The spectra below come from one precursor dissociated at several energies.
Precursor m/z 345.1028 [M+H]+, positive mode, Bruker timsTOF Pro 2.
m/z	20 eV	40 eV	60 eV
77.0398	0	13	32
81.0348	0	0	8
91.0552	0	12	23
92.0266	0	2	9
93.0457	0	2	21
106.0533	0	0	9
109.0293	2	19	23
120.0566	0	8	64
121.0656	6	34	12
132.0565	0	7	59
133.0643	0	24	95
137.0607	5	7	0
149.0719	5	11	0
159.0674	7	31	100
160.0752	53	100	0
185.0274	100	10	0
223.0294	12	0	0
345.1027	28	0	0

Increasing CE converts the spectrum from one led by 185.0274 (C8H9O3S+) to one led by 159.0674 (C8H7N4+).
Q: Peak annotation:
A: 185.0274 C8H9O3S+, 159.0674 C8H7N4+, 121.0656 C8H9O+, 93.0457 C5H5N2+, 91.0552 C7H7+, 77.0398 C6H5+
Q: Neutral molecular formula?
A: C16H16N4O3S
Q: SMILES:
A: c1(OCC)ccc(S(=O)(=O)Nc2cccnc2-n2cccn2)cc1
